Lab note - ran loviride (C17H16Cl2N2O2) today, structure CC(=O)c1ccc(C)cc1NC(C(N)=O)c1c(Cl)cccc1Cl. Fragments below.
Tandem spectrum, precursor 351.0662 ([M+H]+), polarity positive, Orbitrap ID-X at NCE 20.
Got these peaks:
30-100%: 306.046
5-30%: 264.035; 173.987
0-5%: 351.067; 309.056; 288.036
